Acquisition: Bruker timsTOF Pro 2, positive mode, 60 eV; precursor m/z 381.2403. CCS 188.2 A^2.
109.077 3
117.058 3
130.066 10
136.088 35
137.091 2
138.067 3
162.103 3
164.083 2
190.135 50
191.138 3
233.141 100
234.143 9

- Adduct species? [M+H]+
- Empirical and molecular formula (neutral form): C21H28N6O
- What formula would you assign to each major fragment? 233.141 C12H17N4O+; 190.135 C11H16N3+; 136.088 C7H10N3+
- Present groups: urea; pyridine; piperidine; pyrrolidine; pyrimidine
- Any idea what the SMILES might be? Cc1cc(N2CCC(NC(=O)N3CCCC3c3ccncc3)CC2)nc(C)n1
- So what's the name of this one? N-[1-(2,6-dimethylpyrimidin-4-yl)piperidin-4-yl]-2-(pyridin-4-yl)pyrrolidine-1-carboxamide
